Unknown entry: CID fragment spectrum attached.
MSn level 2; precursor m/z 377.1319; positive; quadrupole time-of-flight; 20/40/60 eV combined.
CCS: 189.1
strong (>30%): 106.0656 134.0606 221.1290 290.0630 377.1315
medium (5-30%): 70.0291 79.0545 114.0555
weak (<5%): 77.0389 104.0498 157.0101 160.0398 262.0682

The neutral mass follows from [M+H]+ as 377.1319 - 1.0073 = 376.1246 Da.
Taking C19H18F2N2O4 from the 129 candidates at 10 ppm (+3.1 ppm error, RDBE 11).
Interpretation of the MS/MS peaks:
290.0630 C15H10F2NO3+, loss of morpholine (C4H9NO)
134.0606 C8H8NO+, loss of C11H11F2NO3
114.0555 C5H8NO2+, loss of C14H11F2NO2
106.0656 C7H8N+, loss of C12H11F2NO4
70.0291 C3H4NO+, loss of C16H15F2NO3
Fragment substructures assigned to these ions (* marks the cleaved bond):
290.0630 *C(=O)c1cccc(NC(=O)c2c(O)cc(F)cc2F)c1C
114.0555 *C(=O)N1CCOCC1
106.0656 *Nc1cccc(*)c1C
Result: 2,4-difluoro-6-hydroxy-N-[2-methyl-3-(morpholine-4-carbonyl)phenyl]benzamide | C19H18F2N2O4 | Cc1c(NC(=O)c2c(O)cc(F)cc2F)cccc1C(=O)N1CCOCC1
